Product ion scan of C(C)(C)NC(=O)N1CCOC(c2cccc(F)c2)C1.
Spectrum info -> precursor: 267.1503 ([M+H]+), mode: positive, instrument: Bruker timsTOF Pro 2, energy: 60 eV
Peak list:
109.0458, 100 = C7H6F+; 101.0395, 53; 148.0566, 45 = C9H7FN+; 91.0555, 38; 136.0563, 38 = C8H7FN+; 146.0536, 34 = C10H7F+; 121.0457, 24 = C8H6F+; 118.0660, 20; 77.0398, 19; 115.0555, 17; 135.0497, 17 = C8H6FN+; 127.0552, 15 = C7H8FO+
